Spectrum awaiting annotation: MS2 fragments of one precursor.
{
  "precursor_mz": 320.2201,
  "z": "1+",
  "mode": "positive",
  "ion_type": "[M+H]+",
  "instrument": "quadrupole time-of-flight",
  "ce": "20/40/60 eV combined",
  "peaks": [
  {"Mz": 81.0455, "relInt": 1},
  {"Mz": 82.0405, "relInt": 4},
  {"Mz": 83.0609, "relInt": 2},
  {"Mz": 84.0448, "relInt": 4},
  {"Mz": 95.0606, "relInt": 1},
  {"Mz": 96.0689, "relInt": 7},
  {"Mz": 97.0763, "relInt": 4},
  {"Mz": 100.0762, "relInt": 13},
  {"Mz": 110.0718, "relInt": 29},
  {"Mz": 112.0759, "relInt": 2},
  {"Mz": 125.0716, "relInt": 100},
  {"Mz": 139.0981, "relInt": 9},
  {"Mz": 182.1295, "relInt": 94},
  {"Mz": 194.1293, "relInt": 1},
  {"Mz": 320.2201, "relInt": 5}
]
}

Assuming [M+H]+, subtracting the adduct gives 320.2201 - 1.0073 = 319.2128 Da for the neutral.
Exam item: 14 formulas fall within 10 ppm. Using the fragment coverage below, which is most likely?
C12H26FN7O2 -1.2 ppm, 100%
C15H25N7O +2.4 ppm, 100%
C13H30N5O2P -2.8 ppm, 100%
C19H29NO3 -6.0 ppm, 58%
C12H29N7OS -8.2 ppm, 100%
Fragment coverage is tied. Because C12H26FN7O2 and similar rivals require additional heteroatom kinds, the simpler C15H25N7O is chosen (+2.4 ppm; RDBE 7).
Fragment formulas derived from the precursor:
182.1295 C9H16N3O+, loss of C6H10N4
139.0981 C6H11N4+, loss of C9H15N3O
125.0716 C6H9N2O+, loss of C9H17N5
110.0718 C5H8N3+, loss of C10H18N4O
100.0762 C5H10NO+, loss of C10H16N6; methylene-morpholinium
97.0763 C5H9N2+, loss of C10H17N5O
96.0689 C5H8N2+, loss of C10H18N5O
Fragment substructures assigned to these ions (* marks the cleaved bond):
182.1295 *C1OCCN(C)C1c1cncn1C
139.0981 *CNCc1cnn(CC)n1
125.0716 *NCC1OCCN(C)C1*
110.0718 *Cc1cnn(CC)n1
Correct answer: CCn1ncc(CNCC2OCCN(C)C2c2cncn2C)n1 with formula C15H25N7O
